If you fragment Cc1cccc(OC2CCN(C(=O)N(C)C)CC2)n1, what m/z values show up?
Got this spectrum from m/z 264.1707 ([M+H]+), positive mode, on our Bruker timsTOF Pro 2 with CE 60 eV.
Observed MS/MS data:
72.0446 (rel. int. 100.0) [C3H6NO+]
65.0389 (rel. int. 13.7) [C5H5+]
93.0541 (rel. int. 13.0)
78.0340 (rel. int. 6.8) [C5H4N+]
67.0538 (rel. int. 5.2) [C5H7+]
85.0903 (rel. int. 3.3) [C5H11N+]
Ion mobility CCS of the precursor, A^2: 154.6
